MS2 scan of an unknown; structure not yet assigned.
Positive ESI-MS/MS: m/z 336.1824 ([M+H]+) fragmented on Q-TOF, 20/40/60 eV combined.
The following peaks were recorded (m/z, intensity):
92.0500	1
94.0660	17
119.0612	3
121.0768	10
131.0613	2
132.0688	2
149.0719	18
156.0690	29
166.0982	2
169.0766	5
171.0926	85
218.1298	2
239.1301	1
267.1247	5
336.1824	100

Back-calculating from [M+H]+, 336.1824 - 1.0073 yields a neutral mass of 335.1751 Da.
A 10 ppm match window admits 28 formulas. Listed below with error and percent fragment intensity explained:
C19H21N5O +1.5 ppm, 100%
C16H22FN5O2 -1.9 ppm, 97%
C17H26N3O2P -3.4 ppm, 97%
C18H26ClN3O -3.9 ppm, 94%
C16H25N5OS -8.5 ppm, 97%
The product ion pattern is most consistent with C19H21N5O (mass error +1.5 ppm, RDBE 12).
So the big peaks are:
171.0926 C11H11N2+, loss of C8H11N3O
169.0766 C11H9N2+, loss of C8H13N3O
156.0690 C10H8N2+, loss of C9H14N3O
149.0719 C8H9N2O+, loss of C11H13N3
121.0768 C7H9N2+, loss of C12H13N3O
119.0612 C7H7N2+, loss of C12H15N3O
These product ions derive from c12ccccc1[nH]c(C1CCCN1C(=O)c1ccnc(NCC)c1)n2, molecular formula C19H21N5O.
